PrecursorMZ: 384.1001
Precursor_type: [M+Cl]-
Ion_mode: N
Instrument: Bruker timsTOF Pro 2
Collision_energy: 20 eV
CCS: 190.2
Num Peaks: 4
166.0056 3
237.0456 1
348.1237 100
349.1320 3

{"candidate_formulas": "C16H20ClN5O2 (+0.4 ppm), C14H25ClN3O3P (-4.3 ppm), C14H16F5N5 (-5.4 ppm); 70 CHNOPSFCl formulas within 10 ppm", "formula": "C16H20ClN5O2", "fragments": "349.1320 C16H20ClN5O2-, 348.1237 C16H19ClN5O2-, 166.0056 C8H5ClNO-", "groups": "amide, aniline nitrogen, benzene ring, pyrazole, aryl chloride", "smiles": "CCNC(=O)c1cc(Cl)ccc1NCC(=O)Nc1cc(C)nn1C"}
